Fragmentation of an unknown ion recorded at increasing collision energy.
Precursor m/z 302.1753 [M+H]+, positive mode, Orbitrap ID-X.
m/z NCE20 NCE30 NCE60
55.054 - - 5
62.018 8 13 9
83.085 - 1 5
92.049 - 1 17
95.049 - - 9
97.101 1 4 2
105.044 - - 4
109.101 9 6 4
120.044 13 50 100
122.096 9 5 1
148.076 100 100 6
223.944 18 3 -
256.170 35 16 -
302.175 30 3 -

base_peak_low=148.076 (C9H10NO+); base_peak_high=120.044 (C7H6NO+)
Give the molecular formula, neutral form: C18H23NO3. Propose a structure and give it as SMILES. CCN(C(=O)C12CCC(C)(C(=O)O1)C2(C)C)c1ccccc1.
